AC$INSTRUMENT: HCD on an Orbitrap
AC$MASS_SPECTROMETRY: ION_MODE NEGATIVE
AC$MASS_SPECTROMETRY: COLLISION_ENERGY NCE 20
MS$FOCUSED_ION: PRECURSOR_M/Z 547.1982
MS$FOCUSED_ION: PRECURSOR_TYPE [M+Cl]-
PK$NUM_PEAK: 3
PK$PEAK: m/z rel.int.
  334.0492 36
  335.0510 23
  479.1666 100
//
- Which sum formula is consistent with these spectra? C29H31F3N2O3
- Give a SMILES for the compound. CNC(=O)C(c1ccccc1)N1CCc2cc(OC)c(OC)cc2C1CCc1ccc(C(F)(F)F)cc1
- Structure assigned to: Almorexant
